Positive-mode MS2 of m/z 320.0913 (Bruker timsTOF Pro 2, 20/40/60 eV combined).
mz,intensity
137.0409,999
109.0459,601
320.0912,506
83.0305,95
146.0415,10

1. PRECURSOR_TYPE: [M+H]+
2. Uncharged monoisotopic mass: 319.0832
3. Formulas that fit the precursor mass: C13H14N5O3P (+1.9 ppm), C14H13F4NO3 (+2.7 ppm), C7H19ClFN7S2 (+7.6 ppm), C9H16F3N3O4S (+8.3 ppm), C14H19ClFNO2S (+9.8 ppm); 68 CHNOPSFCl formulas within 10 ppm
4. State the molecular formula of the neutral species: C14H13F4NO3
5. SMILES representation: Cc1c(F)cccc1C(=O)N1CCC(C(=O)O)(C(F)(F)F)C1
